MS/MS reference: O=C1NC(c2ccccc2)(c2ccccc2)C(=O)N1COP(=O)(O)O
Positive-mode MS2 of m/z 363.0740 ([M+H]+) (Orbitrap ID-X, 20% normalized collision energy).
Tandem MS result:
[283.1076, 5%] [C16H15N2O3+]  [237.1020, 100%] [C15H13N2O+]  [216.1130, 26%]  [208.0757, 6%] [C14H10NO+]  [194.0963, 63%] [C14H12N+]  [91.0541, 10%] [C7H7+]
